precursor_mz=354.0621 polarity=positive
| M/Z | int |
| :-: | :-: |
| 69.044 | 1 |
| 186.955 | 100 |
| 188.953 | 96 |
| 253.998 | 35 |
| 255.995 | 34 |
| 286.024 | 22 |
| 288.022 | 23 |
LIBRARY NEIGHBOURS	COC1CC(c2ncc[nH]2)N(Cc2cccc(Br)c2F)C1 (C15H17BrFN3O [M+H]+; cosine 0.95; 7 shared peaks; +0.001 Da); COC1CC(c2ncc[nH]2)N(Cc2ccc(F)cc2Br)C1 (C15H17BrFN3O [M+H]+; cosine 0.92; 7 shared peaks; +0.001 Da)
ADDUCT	[M+H]+
FORMULA	C15H17BrFN3O
RDBE	8
GROUPS	methoxy; tertiary amine; benzene ring; pyrrolidine; imidazole; aryl fluoride; aryl bromide
NAME	2-[(4R)-1-[(2-bromo-6-fluorophenyl)methyl]-4-methoxypyrrolidin-2-yl]-1H-imidazole
SMILES	COC1CC(c2ncc[nH]2)N(Cc2c(F)cccc2Br)C1
INSTRUMENT	Bruker timsTOF Pro 2
COLLISION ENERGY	40 eV
CCS	163.1
